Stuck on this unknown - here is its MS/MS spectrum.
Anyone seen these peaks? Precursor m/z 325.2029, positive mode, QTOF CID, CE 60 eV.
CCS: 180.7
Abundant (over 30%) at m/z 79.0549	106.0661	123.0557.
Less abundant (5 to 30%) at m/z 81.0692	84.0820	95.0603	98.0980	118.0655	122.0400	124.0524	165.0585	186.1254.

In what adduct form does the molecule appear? [M+H]+. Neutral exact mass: 324.1950. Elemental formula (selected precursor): C19H25N4O+. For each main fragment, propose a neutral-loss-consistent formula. 123.0557 C6H7N2O+, 106.0661 C7H8N+, 95.0603 C5H7N2+. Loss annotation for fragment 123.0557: C13H18N2. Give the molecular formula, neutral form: C19H24N4O. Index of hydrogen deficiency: 10. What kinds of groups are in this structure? amide, pyridine, pyrazole, alkyne. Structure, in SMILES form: O=C(c1c(C)nn(CCC)c1C)N(CC#C)Cc1cccc(C)n1.
